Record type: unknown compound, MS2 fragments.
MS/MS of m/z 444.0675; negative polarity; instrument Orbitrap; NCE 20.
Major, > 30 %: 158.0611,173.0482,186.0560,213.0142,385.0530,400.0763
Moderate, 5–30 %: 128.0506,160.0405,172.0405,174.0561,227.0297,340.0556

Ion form [M-H]-; neutral M computed as 444.0675 + 1.0073 = 445.0748.
Taking C20H13F6NO4 from the 158 candidates at 5 ppm (-0.2 ppm error, RDBE 12).
With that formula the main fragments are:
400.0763 C19H12F6NO2-, loss of carbon dioxide (CO2)
340.0556 C17H8F6N-, loss of C3H4O4
213.0142 C8H3F6-, loss of C12H9NO4
186.0560 C11H8NO2-, loss of C9H4F6O2
174.0561 C10H8NO2-, loss of C10H4F6O2
173.0482 C10H7NO2-, loss of C10H5F6O2
172.0405 C10H6NO2-, loss of C10H6F6O2
160.0405 C9H6NO2-, loss of C11H6F6O2
158.0611 C10H8NO-, loss of C10H4F6O3
Structural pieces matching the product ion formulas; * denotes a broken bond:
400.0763 *C(C#N)=Cc1ccc(OCc2ccc(C(F)(F)F)cc2C(F)(F)F)c(OC)c1
213.0142 *c1ccc(C(F)(F)F)cc1C(F)(F)F
174.0561 *Oc1ccc(C=C(*)C#N)cc1OC
173.0482 *Oc1ccc(C=C(*)C#N)cc1OC
The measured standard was PROTAC ERRalpha ligand 2 (C20H13F6NO4), SMILES COc1cc(C=C(C#N)C(=O)O)ccc1OCc1ccc(C(F)(F)F)cc1C(F)(F)F.
